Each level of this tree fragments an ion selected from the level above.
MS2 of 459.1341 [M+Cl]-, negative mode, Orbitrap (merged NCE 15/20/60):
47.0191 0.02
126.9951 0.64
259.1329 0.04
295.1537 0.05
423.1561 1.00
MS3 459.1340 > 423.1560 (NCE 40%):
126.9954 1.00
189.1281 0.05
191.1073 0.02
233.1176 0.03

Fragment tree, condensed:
C22H29Cl2O6- -(ClH)-> C22H28ClO6-
{"formula": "C22H29ClO6", "class": "Lipids and lipid-like molecules > Fatty Acyls > Eicosanoids", "name": "cloprostenol", "smiles": "OC1CC(O)C(C=CC(O)COc2cccc(Cl)c2)C1CC=CCCCC(=O)O"}
